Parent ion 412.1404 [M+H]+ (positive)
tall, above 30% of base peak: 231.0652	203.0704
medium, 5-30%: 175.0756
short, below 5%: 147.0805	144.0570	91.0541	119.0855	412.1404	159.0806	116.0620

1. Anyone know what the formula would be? C22H21NO7
2. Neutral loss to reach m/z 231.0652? C9H11NO3
3. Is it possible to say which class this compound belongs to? Amino acids, peptides, and analogues
4. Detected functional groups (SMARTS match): carboxylic acid; amide; phenol; benzene ring
5. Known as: EiM07-29502
6. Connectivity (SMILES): Cc1cc(O)c2c(C)c(CC(=O)NC(Cc3ccc(O)cc3)C(=O)O)c(=O)oc2c1
7. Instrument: Orbitrap ID-X
8. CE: NCE 15/20/60 merged
